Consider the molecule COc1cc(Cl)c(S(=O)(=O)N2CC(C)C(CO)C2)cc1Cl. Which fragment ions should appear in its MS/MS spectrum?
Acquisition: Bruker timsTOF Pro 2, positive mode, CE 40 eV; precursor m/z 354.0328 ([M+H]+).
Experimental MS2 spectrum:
- 84.081 [0.024]
- 96.081 [0.073]
- 100.076 [0.031]
- 111.000 [0.305]
- 112.008 [0.160]
- 112.979 [0.021]
- 114.091 [0.067]
- 139.006 [0.024]
- 140.974 [0.092]
- 144.961 [0.036]
- 146.976 [0.108]
- 159.948 [0.189]
- 162.971 [0.056]
- 174.972 [0.977]
- 190.967 [1.000]
- 222.938 [0.036]
- 238.933 [0.195]
